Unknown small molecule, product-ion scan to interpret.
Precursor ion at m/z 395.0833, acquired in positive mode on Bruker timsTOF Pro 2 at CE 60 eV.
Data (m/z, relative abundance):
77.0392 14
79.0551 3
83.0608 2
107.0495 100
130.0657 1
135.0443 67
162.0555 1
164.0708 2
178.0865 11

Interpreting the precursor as [M+H]+ gives M = 395.0833 - 1.0073, i.e. 394.0760 Da.
211 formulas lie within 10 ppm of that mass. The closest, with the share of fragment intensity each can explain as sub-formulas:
C15H14N4O9 -0.1 ppm, 100%
C11H10F4N8O4 -0.2 ppm, 100%
C21H12F2N2O4 -1.2 ppm, 100%
C18H19ClN2O4S +1.6 ppm, 100%
C24H11FN2O3 +1.7 ppm, 100%
No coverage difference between C18H19ClN2O4S and C15H14N4O9 was observed; formula = C18H19ClN2O4S (+1.6 ppm, RDBE 10).
Interpretation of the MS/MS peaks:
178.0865 C10H12NO2+, loss of C8H8ClNO2S
135.0443 C8H7O2+, loss of C10H13ClN2O2S
107.0495 C7H7O+, loss of C11H13ClN2O3S
79.0551 C6H7+, loss of C12H13ClN2O4S
77.0392 C6H5+, loss of C12H15ClN2O4S; phenyl
Candidate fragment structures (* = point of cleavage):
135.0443 *Cc1ccc(C(=O)O)cc1
107.0495 *C(=O)c1ccc(*)cc1
Best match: O=C(O)c1ccc(CN2CCN(S(=O)(=O)c3ccc(Cl)cc3)CC2)cc1 [C18H19ClN2O4S]
